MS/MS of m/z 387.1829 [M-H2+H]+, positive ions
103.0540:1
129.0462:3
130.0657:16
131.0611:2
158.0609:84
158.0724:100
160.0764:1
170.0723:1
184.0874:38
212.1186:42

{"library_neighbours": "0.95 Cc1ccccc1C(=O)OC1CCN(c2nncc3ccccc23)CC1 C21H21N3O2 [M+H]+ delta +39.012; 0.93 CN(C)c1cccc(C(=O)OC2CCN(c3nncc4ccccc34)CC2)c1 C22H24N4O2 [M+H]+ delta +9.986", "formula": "C23H24N4O2", "smiles": "CN1CCc2ccc(C(=O)OC3CCN(c4nncc5ccccc45)CC3)cc21", "name": "1-(phthalazin-1-yl)piperidin-4-yl 1-methyl-2,3-dihydro-1H-indole-6-carboxylate", "instrument": "Bruker timsTOF Pro 2", "collision_energy": "40 eV"}
